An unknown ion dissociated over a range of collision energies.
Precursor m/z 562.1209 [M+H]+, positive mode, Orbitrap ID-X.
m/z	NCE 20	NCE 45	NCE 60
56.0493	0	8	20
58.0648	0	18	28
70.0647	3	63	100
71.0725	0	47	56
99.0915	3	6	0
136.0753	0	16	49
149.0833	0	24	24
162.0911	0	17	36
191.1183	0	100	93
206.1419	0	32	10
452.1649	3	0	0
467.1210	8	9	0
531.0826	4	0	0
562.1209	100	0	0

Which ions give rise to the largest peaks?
191.1183 C11H15N2O+; 162.0911 C10H12NO+; 136.0753 C8H10NO+; 71.0725 C4H9N+; 70.0647 C4H8N+; 58.0648 C3H8N+; 56.0493 C3H6N+
Deduce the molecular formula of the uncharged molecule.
C23H28BrN7O3S
Structure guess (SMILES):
O=S(=O)(NC)c1ccccc1Nc1nc(Nc2ccc(N3CCN(C)CC3)cc2OC)ncc1Br
Record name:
ALK inhibitor 1
